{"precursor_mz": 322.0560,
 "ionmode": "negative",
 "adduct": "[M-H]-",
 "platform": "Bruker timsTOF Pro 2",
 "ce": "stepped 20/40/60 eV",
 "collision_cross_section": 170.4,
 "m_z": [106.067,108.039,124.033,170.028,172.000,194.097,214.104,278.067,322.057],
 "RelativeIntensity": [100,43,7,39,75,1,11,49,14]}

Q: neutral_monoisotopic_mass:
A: 323.0628
Q: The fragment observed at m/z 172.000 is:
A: C7H5FO2S-
Q: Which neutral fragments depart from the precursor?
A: CO2 (carbon dioxide) to 278.067
Q: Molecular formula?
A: C15H14FNO4S
Q: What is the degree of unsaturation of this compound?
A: 9
Q: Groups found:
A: carboxylic acid, aniline nitrogen, sulfonamide, benzene ring, aryl fluoride
Q: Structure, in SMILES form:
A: Cc1cc(F)c(S(=O)(=O)N(C)c2ccccc2)cc1C(=O)O
